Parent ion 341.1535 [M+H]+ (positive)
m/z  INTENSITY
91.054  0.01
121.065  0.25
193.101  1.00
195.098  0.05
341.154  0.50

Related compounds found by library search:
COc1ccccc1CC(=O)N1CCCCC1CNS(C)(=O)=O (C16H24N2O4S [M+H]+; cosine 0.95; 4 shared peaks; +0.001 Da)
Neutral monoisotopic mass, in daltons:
340.1457
Which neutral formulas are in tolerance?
C16H24N2O4S (+1.6 ppm), C17H17FN6O (+4.2 ppm), C17H25O5P (+6.7 ppm), C13H28N2O4S2 (-8.3 ppm); 58 CHNOPSFCl formulas within 10 ppm
Formula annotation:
C16H24N2O4S
Fragment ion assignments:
121.065 C8H9O+
Assigned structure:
c1ccc(OC)c(CC(=O)N2CCCN(S(=O)(=O)CC)CC2)c1
Instrument:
Bruker timsTOF Pro 2
CE:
20 eV
CCS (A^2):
172.3
